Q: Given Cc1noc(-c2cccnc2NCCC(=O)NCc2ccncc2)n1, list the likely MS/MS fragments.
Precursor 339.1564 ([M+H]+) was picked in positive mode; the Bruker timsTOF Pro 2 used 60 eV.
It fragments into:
**M (5-30%)** 83.024; 119.024; 133.040
**S (above 30% of base peak)** 92.050; 94.053; 105.045; 106.053; 189.077
